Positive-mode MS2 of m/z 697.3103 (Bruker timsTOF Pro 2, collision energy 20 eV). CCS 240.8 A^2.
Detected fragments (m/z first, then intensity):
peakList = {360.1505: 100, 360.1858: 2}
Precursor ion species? [2M+Na]+
Neutral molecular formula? C17H21F2N3O2
Annotated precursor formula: C34H42F4N6NaO4+
